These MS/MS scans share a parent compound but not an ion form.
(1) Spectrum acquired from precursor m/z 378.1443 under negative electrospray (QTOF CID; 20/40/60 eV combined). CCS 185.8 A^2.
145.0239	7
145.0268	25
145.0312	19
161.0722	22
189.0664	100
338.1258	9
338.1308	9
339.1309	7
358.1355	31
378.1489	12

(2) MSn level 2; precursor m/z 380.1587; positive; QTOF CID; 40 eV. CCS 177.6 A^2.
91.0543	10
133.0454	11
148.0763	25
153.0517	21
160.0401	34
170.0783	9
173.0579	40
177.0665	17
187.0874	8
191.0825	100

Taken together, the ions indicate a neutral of 379.1516 from 378.1443 as [M-H]-, 379.1514 from 380.1587 as [M+H]+.
Predicted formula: C19H20F3N3O2. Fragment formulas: from the [M+H]+ precursor, 191.0825 C10H11N2O2+, 177.0665 C9H9N2O2+, 173.0579 C9H8F3+, 160.0401 C9H6NO2+, 91.0543 C7H7+. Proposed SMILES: CNC(=O)c1cccc(CNC(=O)NC(C)c2ccc(C(F)(F)F)cc2)c1.
